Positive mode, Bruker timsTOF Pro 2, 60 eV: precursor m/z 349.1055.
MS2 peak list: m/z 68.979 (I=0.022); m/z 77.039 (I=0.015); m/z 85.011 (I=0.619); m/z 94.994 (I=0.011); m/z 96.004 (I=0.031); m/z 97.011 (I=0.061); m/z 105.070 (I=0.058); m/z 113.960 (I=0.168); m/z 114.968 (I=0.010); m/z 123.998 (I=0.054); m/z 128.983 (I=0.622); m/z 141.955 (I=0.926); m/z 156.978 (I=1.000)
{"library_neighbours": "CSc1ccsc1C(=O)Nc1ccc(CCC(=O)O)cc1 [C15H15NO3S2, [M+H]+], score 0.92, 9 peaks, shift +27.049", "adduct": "[M+H]+", "formula": "C17H20N2O2S2", "fragments": "156.978 C6H5OS2+, 141.955 C5H2OS2+, 128.983 C5H5S2+, 113.960 C4H2S2+, 85.011 C4H5S+", "groups": "amide; thioether; benzene ring; thiophene", "smiles": "CSc1ccsc1C(=O)Nc1cccc(NC(=O)C(C)(C)C)c1", "name": "N-[3-(2,2-dimethylpropanamido)phenyl]-3-(methylsulfanyl)thiophene-2-carboxamide"}
